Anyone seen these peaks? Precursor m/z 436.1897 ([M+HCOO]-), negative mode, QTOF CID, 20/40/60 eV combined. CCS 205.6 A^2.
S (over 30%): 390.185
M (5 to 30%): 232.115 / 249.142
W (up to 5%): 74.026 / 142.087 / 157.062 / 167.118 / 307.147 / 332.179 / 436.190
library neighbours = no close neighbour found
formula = C20H26FN3O4
groups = amide, lactam, benzene ring, piperidine, morpholine, aryl fluoride
smiles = C1CN(C(=O)CN2CCOCC2=O)CCC1C(=O)NCc1ccc(C)c(F)c1
